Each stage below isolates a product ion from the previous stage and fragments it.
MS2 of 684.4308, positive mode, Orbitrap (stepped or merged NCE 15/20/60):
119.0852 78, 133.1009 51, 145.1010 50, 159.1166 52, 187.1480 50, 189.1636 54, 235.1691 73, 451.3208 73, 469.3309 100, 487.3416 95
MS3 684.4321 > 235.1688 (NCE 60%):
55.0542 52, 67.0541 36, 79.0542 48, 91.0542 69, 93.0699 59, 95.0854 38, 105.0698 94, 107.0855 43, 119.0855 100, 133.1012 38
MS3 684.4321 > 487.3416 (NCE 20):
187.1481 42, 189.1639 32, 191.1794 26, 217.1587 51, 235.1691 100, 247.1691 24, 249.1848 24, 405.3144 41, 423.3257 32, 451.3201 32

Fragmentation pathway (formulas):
C36H62NO11+ -(C21H39NO9)-> C15H23O2+
C36H62NO11+ -(C6H15NO6)-> C30H47O5+
Question: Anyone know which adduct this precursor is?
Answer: [M+NH4]+
Question: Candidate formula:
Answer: C36H58O11
Question: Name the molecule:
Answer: 3-(Hexopyranosyloxy)-2,6,23-trihydroxyolean-12-en-28-oic acid
Question: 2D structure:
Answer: CC1(C)CCC2(C(=O)O)CCC3(C)C(=CCC4C5(C)CC(O)C(OC6OC(CO)C(O)C(O)C6O)C(C)(CO)C5C(O)CC43C)C2C1
Question: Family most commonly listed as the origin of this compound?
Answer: Sapotaceae
